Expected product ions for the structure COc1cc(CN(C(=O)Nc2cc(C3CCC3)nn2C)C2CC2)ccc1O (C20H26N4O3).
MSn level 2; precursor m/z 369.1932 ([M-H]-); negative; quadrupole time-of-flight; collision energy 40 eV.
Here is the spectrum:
Mass;RelativeIntensity %
108.021;6
121.029;6
122.072;20
123.045;8
135.045;9
147.032;17
148.049;35
150.103;30
162.056;100
162.104;10
175.063;14
176.073;55
177.079;36
190.087;5
190.134;10
205.110;22
233.141;10
313.132;8
341.163;16
369.194;9
Collision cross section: 195.6
